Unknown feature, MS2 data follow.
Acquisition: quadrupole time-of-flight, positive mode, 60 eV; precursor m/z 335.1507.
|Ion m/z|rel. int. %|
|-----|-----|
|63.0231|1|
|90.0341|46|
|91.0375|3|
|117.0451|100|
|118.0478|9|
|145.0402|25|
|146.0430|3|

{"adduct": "[M+H]+", "formula": "C19H18N4O2", "name": "N-methyl-N-(2-oxo-1-phenylpyrrolidin-3-yl)-1H-indazole-4-carboxamide", "smiles": "CN(C(=O)c1cccc2[nH]ncc12)C1CCN(c2ccccc2)C1=O"}
